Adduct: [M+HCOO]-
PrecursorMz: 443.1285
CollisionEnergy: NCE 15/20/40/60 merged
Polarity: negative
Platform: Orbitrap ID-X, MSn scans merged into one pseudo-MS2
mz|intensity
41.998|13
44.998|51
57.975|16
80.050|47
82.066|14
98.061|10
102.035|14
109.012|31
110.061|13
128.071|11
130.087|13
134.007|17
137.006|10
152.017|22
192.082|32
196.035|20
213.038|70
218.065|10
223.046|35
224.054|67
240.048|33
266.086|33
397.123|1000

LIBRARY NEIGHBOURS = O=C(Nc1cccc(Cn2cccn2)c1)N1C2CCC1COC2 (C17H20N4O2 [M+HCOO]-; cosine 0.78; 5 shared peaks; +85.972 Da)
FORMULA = C21H22N2O4S
SMILES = O=C(C(c1ccccc1)n1sc2ccccc2c1=O)N1CC(CO)C(CO)C1
